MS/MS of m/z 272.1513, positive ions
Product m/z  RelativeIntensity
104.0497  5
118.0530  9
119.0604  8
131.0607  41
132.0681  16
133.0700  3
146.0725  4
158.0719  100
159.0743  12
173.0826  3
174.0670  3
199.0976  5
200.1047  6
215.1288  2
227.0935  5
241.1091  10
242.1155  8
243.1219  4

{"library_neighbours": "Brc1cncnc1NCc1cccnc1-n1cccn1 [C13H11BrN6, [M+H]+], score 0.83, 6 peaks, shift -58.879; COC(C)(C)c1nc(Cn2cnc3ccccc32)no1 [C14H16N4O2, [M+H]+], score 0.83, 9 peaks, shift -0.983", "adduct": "[M+H]+", "neutral_mass": "271.1433", "formula": "C14H17N5O", "rdbe": "9", "smiles": "CC(C)(CN)c1nc(Cn2cnc3ccccc32)no1", "instrument": "Bruker timsTOF Pro 2", "collision_energy": "40 eV", "ccs": "166.6"}
